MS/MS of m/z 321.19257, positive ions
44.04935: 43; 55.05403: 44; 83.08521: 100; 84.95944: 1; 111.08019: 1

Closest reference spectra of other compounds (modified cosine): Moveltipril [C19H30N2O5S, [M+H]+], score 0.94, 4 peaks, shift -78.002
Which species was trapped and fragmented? [M+H]+
Which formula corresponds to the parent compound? C16H24N4O3
What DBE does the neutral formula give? 7
What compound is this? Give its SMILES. o1nc(C2CC2)nc1CNC(=O)C(C)NC(=O)C1CCCCC1
Which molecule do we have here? 2-(cyclohexylformamido)-N-[(3-cyclopropyl-1,2,4-oxadiazol-5-yl)methyl]propanamide
Instrument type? Orbitrap ID-X
CE: NCE 60%
